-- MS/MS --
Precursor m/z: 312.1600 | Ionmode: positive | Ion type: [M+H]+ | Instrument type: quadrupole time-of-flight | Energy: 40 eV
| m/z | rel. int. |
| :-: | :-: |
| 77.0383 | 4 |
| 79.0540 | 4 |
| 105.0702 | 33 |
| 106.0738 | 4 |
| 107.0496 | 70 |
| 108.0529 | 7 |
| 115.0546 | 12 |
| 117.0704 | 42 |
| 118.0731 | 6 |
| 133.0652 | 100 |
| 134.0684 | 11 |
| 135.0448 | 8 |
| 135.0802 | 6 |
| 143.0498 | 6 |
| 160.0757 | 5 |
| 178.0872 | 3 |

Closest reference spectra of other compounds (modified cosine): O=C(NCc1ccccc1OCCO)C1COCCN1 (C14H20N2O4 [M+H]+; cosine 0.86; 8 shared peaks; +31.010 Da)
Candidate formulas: C19H21NO3 (+1.9 ppm), C11H25N3O5S (+4.0 ppm), C9H19F6N5 (-5.6 ppm), C12H26FN3OS2 (+8.3 ppm), C13H26ClNO5 (+8.9 ppm); 29 CHNOPSFCl formulas within 10 ppm
Formula: C19H21NO3
Which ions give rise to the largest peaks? 133.0652 C9H9O+; 117.0704 C9H9+; 107.0496 C7H7O+
Substructures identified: amide; phenol; alcohol; benzene ring
Tentative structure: O=C(NCCCc1ccc(O)cc1)C1(O)Cc2ccccc2C1
